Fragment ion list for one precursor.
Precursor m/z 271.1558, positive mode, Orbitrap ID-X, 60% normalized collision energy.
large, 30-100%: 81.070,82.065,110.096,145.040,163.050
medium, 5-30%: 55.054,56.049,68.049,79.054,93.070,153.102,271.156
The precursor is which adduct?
[M+H]+
Neutral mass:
270.1481
Assign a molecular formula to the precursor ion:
C15H19N4O+
Peak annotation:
145.040 C8H5N2O+; 110.096 C7H12N+; 82.065 C5H8N+
Can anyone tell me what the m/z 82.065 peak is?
C5H8N+
To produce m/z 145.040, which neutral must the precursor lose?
C7H14N2
Which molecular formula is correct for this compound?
C15H18N4O
From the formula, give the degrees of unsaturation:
9
Compound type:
Organoheterocyclic compounds / Benzopyrazoles
Groups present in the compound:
amide; tertiary amine; benzene ring; piperidine; pyrazole
Give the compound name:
Facinicline
What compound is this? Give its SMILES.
O=C(NC1CN2CCC1CC2)c1n[nH]c2ccccc12
